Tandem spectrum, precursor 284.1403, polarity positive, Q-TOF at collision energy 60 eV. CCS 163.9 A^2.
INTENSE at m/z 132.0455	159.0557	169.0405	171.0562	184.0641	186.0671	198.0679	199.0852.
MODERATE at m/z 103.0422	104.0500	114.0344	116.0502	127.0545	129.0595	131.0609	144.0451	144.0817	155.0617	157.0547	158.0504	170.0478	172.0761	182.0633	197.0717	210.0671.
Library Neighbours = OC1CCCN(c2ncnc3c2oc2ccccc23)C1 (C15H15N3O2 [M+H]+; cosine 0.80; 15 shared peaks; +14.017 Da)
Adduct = [M+H]+
Formula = C16H17N3O2
Groups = benzene ring; morpholine; furan; pyrimidine
Smiles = CC1CN(c2ncnc3c2oc2ccccc23)CC(C)O1
